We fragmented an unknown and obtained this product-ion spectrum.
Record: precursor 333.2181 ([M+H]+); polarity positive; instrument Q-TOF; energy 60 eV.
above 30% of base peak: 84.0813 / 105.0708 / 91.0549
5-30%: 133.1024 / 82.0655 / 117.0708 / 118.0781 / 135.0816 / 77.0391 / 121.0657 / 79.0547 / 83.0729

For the [M+H]+ case the neutral comes to 333.2181 - 1.0073 = 332.2108 Da.
Mass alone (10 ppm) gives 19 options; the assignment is C19H28N2O3, error +2.5 ppm, RDBE 7.
With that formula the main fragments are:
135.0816 C9H11O+, loss of C10H18N2O2
133.1024 C10H13+, loss of C9H16N2O3
118.0781 C9H10+, loss of C10H19N2O3
117.0708 C9H9+, loss of C10H20N2O3
105.0708 C8H9+, loss of C11H20N2O3
91.0549 C7H7+, loss of C12H22N2O3; benzyl/tropylium
84.0813 C5H10N+, loss of C14H19NO3; tetrahydropyridinium (piperidine type)
82.0655 C5H8N+, loss of C14H21NO3
77.0391 C6H5+, loss of C13H24N2O3; phenyl
Hit: N-(1-acetylpiperidin-4-yl)-2-[2-methyl-5-(propan-2-yl)phenoxy]acetamide, C19H28N2O3, CC(=O)N1CCC(NC(=O)COc2cc(C(C)C)ccc2C)CC1
